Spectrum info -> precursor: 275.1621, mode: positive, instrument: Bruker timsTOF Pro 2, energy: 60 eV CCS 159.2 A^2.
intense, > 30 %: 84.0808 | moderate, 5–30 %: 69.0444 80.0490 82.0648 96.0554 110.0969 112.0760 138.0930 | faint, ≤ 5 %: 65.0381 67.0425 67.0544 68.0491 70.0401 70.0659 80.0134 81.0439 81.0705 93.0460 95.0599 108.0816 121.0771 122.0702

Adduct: [M+H]+
Neutral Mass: 274.1542
Candidate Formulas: C13H18N6O (+2.2 ppm), C12H22F4O2 (-2.8 ppm), C12H23ClN4O (-4.4 ppm), C12H22N2O5 (+7.1 ppm); 14 CHNOPSFCl formulas within 10 ppm
Formula: C13H18N6O
Fragments: 138.0930 C8H12NO+; 112.0760 C6H10NO+; 110.0969 C7H12N+; 96.0554 C4H6N3+; 84.0808 C5H10N+; 82.0648 C5H8N+; 80.0490 C5H6N+; 69.0444 C3H5N2+
Smiles: CC(C(=O)N1CCCC1Cn1cccn1)n1cncn1
